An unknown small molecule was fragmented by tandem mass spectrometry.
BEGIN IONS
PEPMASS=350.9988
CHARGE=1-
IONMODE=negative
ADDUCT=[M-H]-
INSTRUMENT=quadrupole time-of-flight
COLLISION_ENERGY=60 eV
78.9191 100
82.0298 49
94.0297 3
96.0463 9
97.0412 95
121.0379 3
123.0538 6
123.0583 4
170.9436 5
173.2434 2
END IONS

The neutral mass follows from [M-H]- as 350.9988 + 1.0073 = 352.0061 Da.
Elemental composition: C14H13BrN2O4, +0.6 ppm, RDBE 9.
Which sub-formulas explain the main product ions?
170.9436 C6H4BrO-, loss of C8H8N2O3
123.0583 C6H7N2O-, loss of C8H5BrO3
97.0412 C4H5N2O-, loss of C10H7BrO3
82.0298 C4H4NO-, loss of C10H8BrNO3
78.9191 Br-, loss of C14H12N2O4; bromide
Interpreted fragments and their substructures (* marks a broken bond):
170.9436 *Oc1ccc(Br)cc1*
82.0298 *Cc1nc(*)co1
Hence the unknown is OC(=O)c1coc(CN2CCOc3ccc(Br)cc3C2)n1, corresponding to C14H13BrN2O4.
